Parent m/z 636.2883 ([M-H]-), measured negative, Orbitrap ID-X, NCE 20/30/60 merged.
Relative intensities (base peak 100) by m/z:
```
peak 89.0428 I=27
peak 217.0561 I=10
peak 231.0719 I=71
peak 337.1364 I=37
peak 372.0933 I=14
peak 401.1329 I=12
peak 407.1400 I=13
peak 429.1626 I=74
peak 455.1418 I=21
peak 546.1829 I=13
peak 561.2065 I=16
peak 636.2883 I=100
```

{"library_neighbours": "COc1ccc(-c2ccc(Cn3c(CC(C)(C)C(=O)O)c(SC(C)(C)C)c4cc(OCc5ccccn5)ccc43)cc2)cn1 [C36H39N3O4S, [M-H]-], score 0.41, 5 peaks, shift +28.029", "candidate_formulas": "C25H51Cl2F2N7OS2 (+2.2 ppm), C30H44F5N3O4S (-2.7 ppm), C38H43N3O4S (-2.9 ppm), C46H39NO2 (-3.9 ppm), C25H47N7O8S2 (+4.4 ppm); 266 CHNOPSFCl formulas within 5 ppm", "formula": "C38H43N3O4S", "fragments": "429.1626 C26H25N2O2S-; 337.1364 C20H21N2OS-; 89.0428 C4H9S-", "smiles": "CCOc1ccc(-c2ccc(Cn3c(CC(C)(C)C(=O)O)c(SC(C)(C)C)c4cc(OCc5ccc(C)cn5)ccc43)cc2)cn1", "name": "Fiboflapon"}
